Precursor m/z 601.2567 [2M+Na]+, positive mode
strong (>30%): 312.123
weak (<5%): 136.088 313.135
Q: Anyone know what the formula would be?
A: C14H16FN5O
Q: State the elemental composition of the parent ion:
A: C28H32F2N10NaO2+
Q: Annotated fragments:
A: 312.123 C14H16FN5NaO+
Q: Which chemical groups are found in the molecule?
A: amide; pyridine; piperidine; aryl fluoride
Q: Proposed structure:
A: C(=O)(c1ccncc1F)N1CCCCC1c1n[nH]c(C)n1
Q: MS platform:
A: Bruker timsTOF Pro 2
Q: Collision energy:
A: stepped 20/40/60 eV
Q: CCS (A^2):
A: 236.8
